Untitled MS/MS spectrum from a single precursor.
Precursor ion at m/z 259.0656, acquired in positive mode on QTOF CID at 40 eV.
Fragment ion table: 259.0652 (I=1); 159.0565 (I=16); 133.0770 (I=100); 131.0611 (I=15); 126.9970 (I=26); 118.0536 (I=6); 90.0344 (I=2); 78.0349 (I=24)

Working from [M+H]+: M = 259.0656 - 1.0073 = 258.0583 Da.
formula_candidates=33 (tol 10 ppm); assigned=C12H10N4OS; error=+3.1 ppm; rdbe=10
My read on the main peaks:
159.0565 C9H7N2O+, loss of C3H4N2S
133.0770 C8H9N2+, loss of C4H2N2OS
131.0611 C8H7N2+, loss of C4H4N2OS
126.9970 C4H3N2OS+, loss of C8H8N2
118.0536 C7H6N2+, loss of C5H5N2OS
Each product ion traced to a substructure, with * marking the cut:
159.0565 *C(=O)c1c(C)nc2ccccn12
133.0770 *c1c(C)nc2ccccn12
131.0611 *c1c(C)nc2ccccn12
126.9970 *C(=O)Nc1nccs1
The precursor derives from 2-methyl-N-(1,3-thiazol-2-yl)imidazo[1,2-a]pyridine-3-carboxamide (C12H10N4OS), SMILES Cc1nc2ccccn2c1C(=O)Nc1nccs1.
